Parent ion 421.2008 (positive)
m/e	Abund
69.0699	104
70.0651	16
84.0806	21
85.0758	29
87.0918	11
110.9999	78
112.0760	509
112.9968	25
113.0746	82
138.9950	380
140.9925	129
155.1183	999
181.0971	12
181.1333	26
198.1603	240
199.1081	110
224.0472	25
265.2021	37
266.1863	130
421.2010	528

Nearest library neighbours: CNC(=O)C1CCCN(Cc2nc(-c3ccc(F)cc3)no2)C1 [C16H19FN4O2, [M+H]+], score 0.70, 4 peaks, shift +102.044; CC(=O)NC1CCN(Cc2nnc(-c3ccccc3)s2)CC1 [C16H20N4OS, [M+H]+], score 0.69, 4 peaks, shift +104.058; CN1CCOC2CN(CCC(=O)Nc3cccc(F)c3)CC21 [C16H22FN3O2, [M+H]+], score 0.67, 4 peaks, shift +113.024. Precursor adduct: [M+H]+. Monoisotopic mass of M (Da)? 420.1928. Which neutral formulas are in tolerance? C21H29ClN4O3 (+1.7 ppm), C15H29F4N4O3P (+5.2 ppm), C24H25FN4O2 (-6.3 ppm), C14H28N8O5S (+7.6 ppm), C15H34ClFN4O4S (-9.1 ppm); 137 CHNOPSFCl formulas within 10 ppm. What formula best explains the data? C21H29ClN4O3. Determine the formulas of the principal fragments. 266.1863 C14H24N3O2+, 198.1603 C10H20N3O+, 155.1183 C8H15N2O+, 138.9950 C7H4ClO+, 112.0760 C6H10NO+. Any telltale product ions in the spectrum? 84.0806 = tetrahydropyridinium (piperidine type). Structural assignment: O=C(NCCCC(=O)N1CCN(C(=O)N2CCCCC2)CC1)c1ccc(Cl)cc1. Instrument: Bruker timsTOF Pro 2. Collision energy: stepped 20/40/60 eV. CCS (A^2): 196.6.
